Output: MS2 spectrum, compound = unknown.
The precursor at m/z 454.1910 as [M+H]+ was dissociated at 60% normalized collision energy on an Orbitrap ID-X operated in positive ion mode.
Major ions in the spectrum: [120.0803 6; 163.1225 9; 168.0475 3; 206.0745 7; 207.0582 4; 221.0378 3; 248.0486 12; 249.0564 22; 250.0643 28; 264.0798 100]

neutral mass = 453.1835
precursor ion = C23H28N5O3S+
fragments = 264.0798 C12H14N3O2S+; 250.0643 C11H12N3O2S+; 248.0486 C11H10N3O2S+
formula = C23H27N5O3S
rdbe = 13
groups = amide, aniline nitrogen, thioether, benzene ring, pyridine, piperazine, pyrimidine
smiles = C1CN(c2ccccc2)CCN1C(=O)CSc1c(CC)cnc2c1c(=O)n(C)c(=O)n2C
